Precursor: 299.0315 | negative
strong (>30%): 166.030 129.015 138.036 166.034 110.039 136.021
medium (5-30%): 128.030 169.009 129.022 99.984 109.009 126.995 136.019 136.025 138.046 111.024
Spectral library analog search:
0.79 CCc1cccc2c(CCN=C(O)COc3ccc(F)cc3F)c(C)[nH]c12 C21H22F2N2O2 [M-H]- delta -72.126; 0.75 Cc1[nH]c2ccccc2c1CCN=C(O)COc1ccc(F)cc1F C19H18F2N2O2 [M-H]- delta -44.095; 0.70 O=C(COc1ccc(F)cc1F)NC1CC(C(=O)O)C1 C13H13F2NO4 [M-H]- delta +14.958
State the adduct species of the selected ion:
[M-H]-
Formulas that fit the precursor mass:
C9H11F3N2O4S (-1.3 ppm), C12H10F2N2O3S (+2.5 ppm), C10H15F2O4PS (-3.0 ppm); 71 CHNOPSFCl formulas within 10 ppm
Neutral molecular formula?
C12H10F2N2O3S
Exercise: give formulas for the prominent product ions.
138.036 C7H5FNO-, 136.021 C7H3FNO-, 109.009 C6H2FO-
SMILES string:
O=C(COc1ccc(F)cc1F)NCc1csc(=O)[nH]1
Instrument:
Bruker timsTOF Pro 2
Which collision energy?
stepped 20/40/60 eV
Collision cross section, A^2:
159.6
